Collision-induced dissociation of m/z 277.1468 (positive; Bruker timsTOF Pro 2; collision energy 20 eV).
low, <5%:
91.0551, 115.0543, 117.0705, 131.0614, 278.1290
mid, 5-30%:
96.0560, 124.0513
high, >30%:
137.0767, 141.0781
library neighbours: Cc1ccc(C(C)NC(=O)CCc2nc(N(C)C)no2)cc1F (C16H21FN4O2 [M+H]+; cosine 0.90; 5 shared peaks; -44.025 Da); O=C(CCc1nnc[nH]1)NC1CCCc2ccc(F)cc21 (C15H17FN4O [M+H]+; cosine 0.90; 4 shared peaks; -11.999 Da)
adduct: [M+H]+
neutral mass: 276.1386
candidate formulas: C16H21ClN2 (+0.7 ppm), C14H17FN4O (+3.2 ppm), C8H19F3N4O3 (-5.1 ppm), C7H14F2N10 (+8.8 ppm); 17 CHNOPSFCl formulas within 10 ppm
formula: C14H17FN4O
precursor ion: C14H18FN4O+
fragments: 141.0781 C5H9N4O+; 137.0767 C9H10F+; 124.0513 C5H6N3O+
rdbe: 8
smiles: Cc1n[nH]c(CC(=O)NC(C)c2ccc(F)c(C)c2)n1
